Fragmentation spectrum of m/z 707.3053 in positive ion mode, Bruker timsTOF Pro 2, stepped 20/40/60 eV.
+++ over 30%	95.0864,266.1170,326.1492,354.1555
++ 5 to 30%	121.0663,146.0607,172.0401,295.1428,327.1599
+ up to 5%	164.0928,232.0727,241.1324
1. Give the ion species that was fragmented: [2M+H]+
2. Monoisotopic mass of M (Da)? 353.1488
3. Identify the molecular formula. C18H19N5O3
4. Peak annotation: 354.1555 C18H20N5O3+; 326.1492 C18H20N3O3+; 295.1428 C18H19N2O2+; 266.1170 C17H16NO2+; 172.0401 C10H6NO2+; 146.0607 C9H8NO+; 121.0663 C8H9O+; 95.0864 C7H11+
5. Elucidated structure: c1(NC(=O)CCC2(CCC#C)N=N2)ccc(C2CC(=O)NC(=O)N2)cc1
